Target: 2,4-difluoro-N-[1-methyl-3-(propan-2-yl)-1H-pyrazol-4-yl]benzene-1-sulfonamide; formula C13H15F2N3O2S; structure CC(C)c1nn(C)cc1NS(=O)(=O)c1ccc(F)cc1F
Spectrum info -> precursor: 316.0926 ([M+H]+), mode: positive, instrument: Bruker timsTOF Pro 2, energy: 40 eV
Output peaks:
69.044 7
70.052 11
83.060 15 "C4H7N2+"
96.056 40 "C4H6N3+"
97.076 4
98.084 13
110.072 40
111.079 100
124.087 50 "C6H10N3+"
138.103 23 "C7H12N3+"
Collision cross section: 169.7
